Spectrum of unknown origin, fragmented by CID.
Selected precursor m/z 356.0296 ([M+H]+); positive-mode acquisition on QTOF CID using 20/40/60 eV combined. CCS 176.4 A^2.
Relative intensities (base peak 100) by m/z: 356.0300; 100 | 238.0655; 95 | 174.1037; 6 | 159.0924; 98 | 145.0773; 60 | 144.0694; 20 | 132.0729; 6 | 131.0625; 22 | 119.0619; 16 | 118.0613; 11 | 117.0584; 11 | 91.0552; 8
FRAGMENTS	238.0655 C10H12N3O2S+; 174.1037 C10H12N3+; 159.0924 C10H11N2+
FORMULA	C14H14ClN3O2S2
RDBE	9
GROUPS	sulfonamide; benzene ring; thiophene; pyrazole; aryl chloride
SMILES	Cn1nc(CCNS(=O)(=O)c2ccc(Cl)s2)c2ccccc21
